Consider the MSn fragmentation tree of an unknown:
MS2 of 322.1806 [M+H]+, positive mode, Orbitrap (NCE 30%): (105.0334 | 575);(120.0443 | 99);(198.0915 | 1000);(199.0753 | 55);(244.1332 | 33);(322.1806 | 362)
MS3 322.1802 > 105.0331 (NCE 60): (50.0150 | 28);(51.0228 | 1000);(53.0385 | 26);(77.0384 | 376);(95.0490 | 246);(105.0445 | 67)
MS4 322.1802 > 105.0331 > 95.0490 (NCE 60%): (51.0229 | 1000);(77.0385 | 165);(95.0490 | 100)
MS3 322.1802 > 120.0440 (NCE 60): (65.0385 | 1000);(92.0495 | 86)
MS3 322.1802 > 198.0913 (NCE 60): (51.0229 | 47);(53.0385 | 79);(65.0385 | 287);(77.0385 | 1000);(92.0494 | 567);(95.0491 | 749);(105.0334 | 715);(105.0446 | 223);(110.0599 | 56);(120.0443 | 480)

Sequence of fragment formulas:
C21H24NO2+ -(C14H19NO)-> C7H5O+
C21H24NO2+ -(C14H18O)-> C7H6NO+
C21H24NO2+ -(C8H12O)-> C13H12NO+
1. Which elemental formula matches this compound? C21H23NO2
2. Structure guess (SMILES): c1(C(=O)c2ccc(NC(=O)CCC3CCCC3)cc2)ccccc1
